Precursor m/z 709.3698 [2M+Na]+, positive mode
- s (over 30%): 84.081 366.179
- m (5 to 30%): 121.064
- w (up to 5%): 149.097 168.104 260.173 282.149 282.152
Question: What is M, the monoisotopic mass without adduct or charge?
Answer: 343.1896
Question: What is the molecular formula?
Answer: C19H25N3O3
Question: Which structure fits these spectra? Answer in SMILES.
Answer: COc1ccc(CC(C)C(=O)N2CCCCC2c2noc(C)n2)cc1
Question: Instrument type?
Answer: Bruker timsTOF Pro 2
Question: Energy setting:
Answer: 60 eV
Question: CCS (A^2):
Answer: 251.3
